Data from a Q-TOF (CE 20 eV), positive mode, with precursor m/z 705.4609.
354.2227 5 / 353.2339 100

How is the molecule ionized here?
[2M+H]+
What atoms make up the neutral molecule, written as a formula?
C21H28N4O
For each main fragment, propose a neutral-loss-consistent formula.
353.2339 C21H29N4O+
